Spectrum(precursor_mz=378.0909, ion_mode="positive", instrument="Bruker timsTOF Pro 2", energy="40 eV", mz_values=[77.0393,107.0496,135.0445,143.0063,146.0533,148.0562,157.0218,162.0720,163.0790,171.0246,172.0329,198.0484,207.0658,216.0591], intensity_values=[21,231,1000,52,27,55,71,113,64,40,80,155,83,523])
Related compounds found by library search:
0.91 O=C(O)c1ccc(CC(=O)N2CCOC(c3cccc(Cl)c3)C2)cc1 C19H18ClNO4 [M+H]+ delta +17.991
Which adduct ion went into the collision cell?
[M+H]+
Candidate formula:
C19H17ClFNO4
Parent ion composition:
C19H18ClFNO4+
Structural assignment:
O=C(O)c1ccc(CC(=O)N2CCOC(c3ccc(F)cc3Cl)C2)cc1
